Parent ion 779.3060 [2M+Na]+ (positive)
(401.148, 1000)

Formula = C22H22N2O4
Precursor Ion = C44H44N4NaO8+
Instrument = Bruker timsTOF Pro 2
Collision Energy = stepped 20/40/60 eV
Ccs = 264.1
